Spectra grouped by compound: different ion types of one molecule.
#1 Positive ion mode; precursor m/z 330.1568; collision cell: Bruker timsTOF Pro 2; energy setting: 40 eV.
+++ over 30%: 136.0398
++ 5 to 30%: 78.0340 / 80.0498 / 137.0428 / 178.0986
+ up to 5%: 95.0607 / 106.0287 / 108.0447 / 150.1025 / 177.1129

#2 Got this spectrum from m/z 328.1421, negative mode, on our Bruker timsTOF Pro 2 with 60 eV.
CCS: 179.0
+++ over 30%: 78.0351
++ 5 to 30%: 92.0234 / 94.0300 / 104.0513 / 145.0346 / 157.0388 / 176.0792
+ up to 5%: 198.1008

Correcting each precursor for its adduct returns 329.1495 from 330.1568 as [M+H]+; 329.1494 from 328.1421 as [M-H]-.
What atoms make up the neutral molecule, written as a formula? C16H19N5O3. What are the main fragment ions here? from the [M-H]- precursor, 104.0513 C7H6N-, 94.0300 C5H4NO-, 78.0351 C5H4N-. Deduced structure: COc1ncccc1C(=O)NC1CCC(=O)NC1c1ccnn1C. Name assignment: 2-methoxy-N-[(2R,3R)-2-(1-methyl-1H-pyrazol-5-yl)-6-oxopiperidin-3-yl]pyridine-3-carboxamide.
